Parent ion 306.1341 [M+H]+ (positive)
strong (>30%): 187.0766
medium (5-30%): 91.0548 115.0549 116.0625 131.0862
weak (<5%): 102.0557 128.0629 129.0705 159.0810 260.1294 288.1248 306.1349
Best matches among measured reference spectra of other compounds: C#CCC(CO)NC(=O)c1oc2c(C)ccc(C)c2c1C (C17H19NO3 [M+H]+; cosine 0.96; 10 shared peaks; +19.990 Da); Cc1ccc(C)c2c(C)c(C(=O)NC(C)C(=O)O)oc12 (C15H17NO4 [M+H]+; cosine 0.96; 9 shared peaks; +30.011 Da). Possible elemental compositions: C16H19NO5 (+1.6 ppm), C14H24FNOS2 (-5.0 ppm), C10H21F2NO7 (-5.8 ppm); 30 CHNOPSFCl formulas within 10 ppm. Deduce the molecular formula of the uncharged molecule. C16H19NO5. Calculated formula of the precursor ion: C16H20NO5+. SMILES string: Cc1ccc(C)c2c(C)c(C(=O)NC(C(=O)O)C(C)O)oc12. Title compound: (2S,3R)-3-hydroxy-2-[(3,4,7-trimethyl-1-benzofuran-2-yl)formamido]butanoic acid. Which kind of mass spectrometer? Bruker timsTOF Pro 2. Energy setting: 20/40/60 eV combined. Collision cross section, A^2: 172.5.
